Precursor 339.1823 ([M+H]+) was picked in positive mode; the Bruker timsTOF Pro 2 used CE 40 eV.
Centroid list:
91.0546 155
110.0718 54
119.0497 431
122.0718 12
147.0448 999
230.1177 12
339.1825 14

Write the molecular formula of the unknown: C19H22N4O2. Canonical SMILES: Cc1ccc(NC2CCN(C(=O)c3ccc4c(c3)COC4)CC2)nn1. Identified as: N-[1-(1,3-dihydro-2-benzofuran-5-carbonyl)piperidin-4-yl]-6-methylpyridazin-3-amine.
